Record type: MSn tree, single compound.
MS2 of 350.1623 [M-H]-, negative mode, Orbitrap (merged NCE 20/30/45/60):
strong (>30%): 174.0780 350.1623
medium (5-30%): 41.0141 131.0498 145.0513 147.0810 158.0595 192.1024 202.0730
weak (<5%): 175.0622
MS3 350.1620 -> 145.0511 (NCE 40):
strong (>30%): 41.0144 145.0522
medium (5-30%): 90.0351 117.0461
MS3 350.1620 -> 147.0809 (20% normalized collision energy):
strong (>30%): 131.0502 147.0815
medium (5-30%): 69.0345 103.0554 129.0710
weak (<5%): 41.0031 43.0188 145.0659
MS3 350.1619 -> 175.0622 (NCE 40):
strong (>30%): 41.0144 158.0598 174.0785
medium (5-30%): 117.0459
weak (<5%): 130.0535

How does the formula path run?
C19H20N5O2- -(C12H15NO2)-> C7H5N4-
C19H20N5O2- -(C9H9N5O)-> C10H11O-
C19H20N5O2- -(C11H13NO)-> C8H7N4O-
Question: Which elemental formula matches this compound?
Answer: C19H21N5O2
Question: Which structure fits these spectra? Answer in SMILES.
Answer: CC(O)(CCc1ccccc1)C(=O)NCc1nc(-c2ccccn2)n[nH]1
